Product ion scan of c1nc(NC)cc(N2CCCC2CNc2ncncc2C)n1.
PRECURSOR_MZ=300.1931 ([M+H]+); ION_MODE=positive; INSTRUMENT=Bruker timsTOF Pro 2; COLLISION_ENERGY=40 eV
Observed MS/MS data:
data = [(81.0451,4),(110.0717,4),(122.0714,4),(137.0823,29),(163.0981,16),(176.1189,2),(191.1294,100)]
CCS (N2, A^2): 171.5
